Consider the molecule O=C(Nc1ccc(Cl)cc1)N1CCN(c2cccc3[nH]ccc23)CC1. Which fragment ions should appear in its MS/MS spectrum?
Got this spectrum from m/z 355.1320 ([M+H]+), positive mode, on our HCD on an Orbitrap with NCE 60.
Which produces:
202.1343, 38 | 185.1077, 12 | 159.0918, 100 | 158.0840, 11 | 157.0761, 62 | 156.0682, 12 | 145.0761, 7 | 132.0808, 8 | 131.0728, 6 | 131.0604, 23
130.0652, 23 | 117.0572, 9
